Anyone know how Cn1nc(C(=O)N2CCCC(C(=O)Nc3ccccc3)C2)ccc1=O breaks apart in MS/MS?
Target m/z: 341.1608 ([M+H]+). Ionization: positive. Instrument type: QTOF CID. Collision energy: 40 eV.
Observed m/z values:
95.0134,6
109.0290,6
109.0403,6
137.0352,100
220.1094,3
